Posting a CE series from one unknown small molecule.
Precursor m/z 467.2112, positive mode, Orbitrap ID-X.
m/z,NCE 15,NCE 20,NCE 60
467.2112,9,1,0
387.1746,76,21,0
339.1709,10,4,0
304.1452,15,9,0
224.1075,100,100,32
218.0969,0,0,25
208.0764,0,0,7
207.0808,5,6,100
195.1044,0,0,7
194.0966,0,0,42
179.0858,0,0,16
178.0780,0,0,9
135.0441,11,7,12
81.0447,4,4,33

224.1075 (C15H14NO+) dominates at low energy and 207.0808 (C15H11O+) at high energy.
So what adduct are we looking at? [M+H]+. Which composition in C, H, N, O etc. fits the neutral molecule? C25H30N4O3S. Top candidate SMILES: COC(=O)C(CCSC)NC(=O)c1ccc(CNCc2cnc[nH]2)cc1-c1ccccc1C.
